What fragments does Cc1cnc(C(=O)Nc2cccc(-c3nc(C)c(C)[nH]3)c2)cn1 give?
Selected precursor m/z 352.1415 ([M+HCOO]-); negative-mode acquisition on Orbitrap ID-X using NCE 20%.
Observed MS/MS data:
No.	m/z	I(rel)	ion
1	306.136	100	C17H16N5O-
2	44.998	13
3	306.097	6
4	266.084	4
5	212.083	3	C12H10N3O-
